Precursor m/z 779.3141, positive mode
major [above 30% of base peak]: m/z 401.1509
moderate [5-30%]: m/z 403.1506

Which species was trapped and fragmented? [2M+Na]+. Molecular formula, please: C19H26N2O4S. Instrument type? Bruker timsTOF Pro 2. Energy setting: 60 eV. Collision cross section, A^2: 274.1.
